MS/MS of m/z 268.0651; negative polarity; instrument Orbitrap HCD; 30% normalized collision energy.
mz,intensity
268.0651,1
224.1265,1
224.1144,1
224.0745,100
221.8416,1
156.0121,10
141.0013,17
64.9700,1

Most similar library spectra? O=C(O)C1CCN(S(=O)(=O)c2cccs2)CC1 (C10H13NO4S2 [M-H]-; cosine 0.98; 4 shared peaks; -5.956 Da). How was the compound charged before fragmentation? [M-H]-. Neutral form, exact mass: 269.0722. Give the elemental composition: C12H15NO4S. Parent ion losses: CO2 (carbon dioxide) to 224.0745. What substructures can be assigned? carboxylic acid, sulfonamide, benzene ring, piperidine. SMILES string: O=C(O)C1CCCN(S(=O)(=O)c2ccccc2)C1.
